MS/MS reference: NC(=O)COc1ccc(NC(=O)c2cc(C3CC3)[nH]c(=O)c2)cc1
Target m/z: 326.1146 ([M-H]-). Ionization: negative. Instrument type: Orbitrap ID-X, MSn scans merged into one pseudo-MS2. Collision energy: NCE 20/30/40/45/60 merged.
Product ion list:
# strong (>30%)
78.035 [C5H4N-], 106.030 [C6H4NO-], 134.025 [C7H4NO2-], 268.085 [C15H12N2O3-]
# medium (5-30%)
41.998 [CNO-], 134.061 [C8H8NO-]
# weak (<5%)
52.019, 107.038 [C6H5NO-], 133.053 [C8H7NO-], 326.115 [C17H16N3O4-]
